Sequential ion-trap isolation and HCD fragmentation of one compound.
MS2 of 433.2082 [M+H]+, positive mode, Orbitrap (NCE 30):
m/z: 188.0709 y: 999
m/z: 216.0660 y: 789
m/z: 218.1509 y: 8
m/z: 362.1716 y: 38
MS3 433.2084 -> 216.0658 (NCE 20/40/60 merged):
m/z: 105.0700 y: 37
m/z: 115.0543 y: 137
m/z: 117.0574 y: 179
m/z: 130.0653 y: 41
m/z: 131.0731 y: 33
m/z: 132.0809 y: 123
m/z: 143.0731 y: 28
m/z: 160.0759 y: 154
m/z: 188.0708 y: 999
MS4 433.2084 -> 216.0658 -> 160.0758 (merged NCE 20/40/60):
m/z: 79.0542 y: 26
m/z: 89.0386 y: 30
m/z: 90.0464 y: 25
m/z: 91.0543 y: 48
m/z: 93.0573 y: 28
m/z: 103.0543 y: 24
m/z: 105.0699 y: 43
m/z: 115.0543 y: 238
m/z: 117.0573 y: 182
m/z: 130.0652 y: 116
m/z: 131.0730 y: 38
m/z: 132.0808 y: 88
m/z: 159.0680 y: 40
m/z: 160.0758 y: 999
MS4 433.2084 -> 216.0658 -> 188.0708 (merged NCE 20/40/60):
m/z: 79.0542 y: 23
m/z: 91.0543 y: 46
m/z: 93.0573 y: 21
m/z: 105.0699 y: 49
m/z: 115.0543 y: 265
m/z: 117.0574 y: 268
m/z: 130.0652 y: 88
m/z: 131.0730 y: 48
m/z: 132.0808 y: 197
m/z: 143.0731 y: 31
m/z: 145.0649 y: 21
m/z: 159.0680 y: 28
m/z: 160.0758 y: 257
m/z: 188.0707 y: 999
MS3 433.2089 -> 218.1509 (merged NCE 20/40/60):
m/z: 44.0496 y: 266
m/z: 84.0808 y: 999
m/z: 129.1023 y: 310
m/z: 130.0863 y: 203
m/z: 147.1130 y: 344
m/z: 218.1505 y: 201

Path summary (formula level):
C21H29N4O6+ -(C9H19N3O3)-> C12H10NO3+ -(C2O2)-> C10H10NO+
C21H29N4O6+ -(C9H19N3O3)-> C12H10NO3+ -(CO)-> C11H10NO2+
C21H29N4O6+ -(C12H9NO3)-> C9H20N3O3+
Elemental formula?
C21H28N4O6
Name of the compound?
D-Ala-Lys-AMCA
Please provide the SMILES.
Cc1c(CC(=O)NCCCCC(NC(=O)C(C)N)C(=O)O)c(=O)oc2cc(N)ccc12
